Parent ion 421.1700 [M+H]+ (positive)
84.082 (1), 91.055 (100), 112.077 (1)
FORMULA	C23H24N4O2S
FRAGMENTS	91.055 C7H7+
SMILES	c1(NC(=O)N2CCC(C(=O)N=c3sccn3Cc3ccccc3)CC2)ccccc1
INSTRUMENT	Bruker timsTOF Pro 2
COLLISION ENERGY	60 eV
CCS	187.7
